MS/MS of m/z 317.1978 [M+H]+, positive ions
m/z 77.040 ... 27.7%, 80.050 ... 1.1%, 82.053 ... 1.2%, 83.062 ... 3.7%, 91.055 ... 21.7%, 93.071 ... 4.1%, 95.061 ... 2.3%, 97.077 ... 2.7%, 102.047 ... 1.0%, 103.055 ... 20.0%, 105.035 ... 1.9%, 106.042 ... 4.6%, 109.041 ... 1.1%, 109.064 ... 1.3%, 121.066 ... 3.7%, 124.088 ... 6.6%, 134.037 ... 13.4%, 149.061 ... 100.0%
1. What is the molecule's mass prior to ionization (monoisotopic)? 316.1899
2. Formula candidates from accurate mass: C9H26ClFN8O (+1.0 ppm), C8H26FN8O2P (+1.5 ppm), C17H24N4O2 (+1.9 ppm), C12H24F4N4O (+6.0 ppm), C10H21FN10O (+6.8 ppm); 18 CHNOPSFCl formulas within 10 ppm
3. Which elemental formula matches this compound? C17H24N4O2
4. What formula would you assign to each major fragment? 149.061 C9H9O2+; 124.088 C6H10N3+; 103.055 C8H7+; 91.055 C7H7+; 77.040 C6H5+
5. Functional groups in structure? amide, phenol, tertiary amine, benzene ring, pyrazole
6. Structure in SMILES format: CCc1ccc(C(=O)NCC(c2cnn(C)c2)N(C)C)c(O)c1
7. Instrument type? Bruker timsTOF Pro 2
8. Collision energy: 60 eV
9. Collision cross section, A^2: 182.0
